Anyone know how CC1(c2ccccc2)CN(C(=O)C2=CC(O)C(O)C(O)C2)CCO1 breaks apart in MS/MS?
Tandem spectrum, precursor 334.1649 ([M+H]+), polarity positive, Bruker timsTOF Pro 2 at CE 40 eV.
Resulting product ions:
83.050=100 "C5H7O+"; 91.055=15 "C7H7+"; 93.034=18 "C6H5O+"; 105.070=7 "C8H9+"; 111.045=88 "C6H7O2+"; 115.054=9 "C9H7+"; 117.071=16 "C9H9+"; 121.029=20 "C7H5O2+"; 128.062=10 "C10H8+"; 137.061=9 "C8H9O2+"; 139.040=22 "C7H7O3+"; 143.086=9 "C11H11+"; 155.071=32 "C8H11O3+"; 158.097=9 "C11H12N+"; 160.113=14 "C11H14N+"; 178.123=41 "C11H16NO+"
